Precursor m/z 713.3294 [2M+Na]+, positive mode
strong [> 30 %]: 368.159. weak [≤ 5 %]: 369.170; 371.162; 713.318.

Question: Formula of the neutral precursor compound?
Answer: C18H23N3O4
Question: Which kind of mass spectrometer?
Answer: Bruker timsTOF Pro 2
Question: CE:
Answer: stepped 20/40/60 eV
Question: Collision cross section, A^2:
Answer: 280.9
